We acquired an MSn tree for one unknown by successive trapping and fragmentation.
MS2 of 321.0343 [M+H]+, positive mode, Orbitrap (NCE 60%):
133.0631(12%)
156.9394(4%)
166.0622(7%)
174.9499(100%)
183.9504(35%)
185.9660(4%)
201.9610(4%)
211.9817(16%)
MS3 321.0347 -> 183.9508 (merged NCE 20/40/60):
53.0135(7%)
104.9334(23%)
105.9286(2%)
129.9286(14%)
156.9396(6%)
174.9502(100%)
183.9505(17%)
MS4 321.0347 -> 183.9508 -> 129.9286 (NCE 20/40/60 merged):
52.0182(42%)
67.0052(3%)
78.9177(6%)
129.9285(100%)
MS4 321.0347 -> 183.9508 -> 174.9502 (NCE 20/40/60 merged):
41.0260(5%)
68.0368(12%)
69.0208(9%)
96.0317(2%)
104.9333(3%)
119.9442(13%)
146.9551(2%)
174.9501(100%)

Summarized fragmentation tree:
C13H14BrN4O+ -(C8H11NO)-> C5H3BrN3+ -(C2H2N2)-> C3HBrN+
{"formula": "C13H13BrN4O", "smiles": "Cc1cc(OC2CN(c3ncc(Br)cn3)C2)ccn1"}
